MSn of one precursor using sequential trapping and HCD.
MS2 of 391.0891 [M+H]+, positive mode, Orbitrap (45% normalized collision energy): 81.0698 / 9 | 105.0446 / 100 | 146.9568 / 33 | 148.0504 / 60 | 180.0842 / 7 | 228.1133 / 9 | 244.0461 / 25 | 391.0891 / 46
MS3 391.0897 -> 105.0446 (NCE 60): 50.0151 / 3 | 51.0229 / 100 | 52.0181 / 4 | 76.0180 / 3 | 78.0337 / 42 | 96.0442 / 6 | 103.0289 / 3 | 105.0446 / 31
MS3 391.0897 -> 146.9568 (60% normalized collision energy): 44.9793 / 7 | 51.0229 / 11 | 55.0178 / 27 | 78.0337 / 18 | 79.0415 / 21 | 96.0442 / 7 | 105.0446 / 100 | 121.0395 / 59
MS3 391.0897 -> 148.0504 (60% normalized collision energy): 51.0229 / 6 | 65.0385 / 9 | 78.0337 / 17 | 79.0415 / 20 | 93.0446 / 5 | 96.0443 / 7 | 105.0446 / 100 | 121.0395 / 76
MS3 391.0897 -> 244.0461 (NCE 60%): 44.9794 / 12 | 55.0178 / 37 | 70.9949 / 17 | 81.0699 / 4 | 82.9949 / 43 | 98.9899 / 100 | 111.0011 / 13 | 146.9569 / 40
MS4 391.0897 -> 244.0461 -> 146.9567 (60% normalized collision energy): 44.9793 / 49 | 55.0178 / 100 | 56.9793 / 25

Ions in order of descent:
C17H19N4O3S2+ -(C13H16N4O)-> C4H3O2S2+
C17H19N4O3S2+ -(C10H13NO2S2)-> C7H6N3O+
C17H19N4O3S2+ -(C7H5N3O)-> C10H14NO2S2+ -(C6H11N)-> C4H3O2S2+
- Formula: C17H18N4O3S2
- Structural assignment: O=S(=O)(NC1(c2nc(-c3cccnc3)no2)CCCCC1)c1cccs1
